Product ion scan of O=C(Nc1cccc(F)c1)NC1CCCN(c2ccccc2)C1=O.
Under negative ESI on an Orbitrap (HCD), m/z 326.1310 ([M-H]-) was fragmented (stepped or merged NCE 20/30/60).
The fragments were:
326.131: 100
212.082: 42
41.998: 33
110.041: 30
92.050: 8
178.067: 7
177.083: 6
215.082: 6
190.067: 6
169.077: 5
283.124: 5
192.033: 4
